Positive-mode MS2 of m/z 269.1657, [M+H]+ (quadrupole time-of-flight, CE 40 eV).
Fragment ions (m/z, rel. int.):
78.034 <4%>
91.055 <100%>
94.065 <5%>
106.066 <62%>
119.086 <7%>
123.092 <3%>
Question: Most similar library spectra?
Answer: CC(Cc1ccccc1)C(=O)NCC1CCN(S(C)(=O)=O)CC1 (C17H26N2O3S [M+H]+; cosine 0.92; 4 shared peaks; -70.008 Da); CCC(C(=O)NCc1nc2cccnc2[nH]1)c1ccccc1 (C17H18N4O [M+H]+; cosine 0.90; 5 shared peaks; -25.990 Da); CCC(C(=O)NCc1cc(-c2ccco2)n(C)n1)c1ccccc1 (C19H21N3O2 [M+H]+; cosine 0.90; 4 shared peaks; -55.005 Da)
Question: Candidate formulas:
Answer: C14H21FN2O2 (-1.1 ppm), C17H20N2O (+3.2 ppm), C7H21FN8S (-3.6 ppm); 14 CHNOPSFCl formulas within 10 ppm
Question: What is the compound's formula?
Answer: C17H20N2O
Question: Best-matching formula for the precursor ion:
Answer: C17H21N2O+
Question: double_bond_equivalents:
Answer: 9
Question: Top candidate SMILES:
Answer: CCC(C(=O)NCCc1ccccn1)c1ccccc1
